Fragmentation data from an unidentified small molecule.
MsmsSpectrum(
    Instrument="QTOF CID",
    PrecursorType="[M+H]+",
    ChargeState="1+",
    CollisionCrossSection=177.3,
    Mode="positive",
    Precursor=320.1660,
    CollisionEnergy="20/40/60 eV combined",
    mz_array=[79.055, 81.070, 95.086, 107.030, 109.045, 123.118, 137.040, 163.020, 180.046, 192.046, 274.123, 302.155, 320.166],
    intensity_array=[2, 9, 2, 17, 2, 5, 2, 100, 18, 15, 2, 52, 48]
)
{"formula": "C18H22FNO3", "smiles": "O=C(NCC1(CCO)CCCCC1)c1cc2cc(F)ccc2o1"}
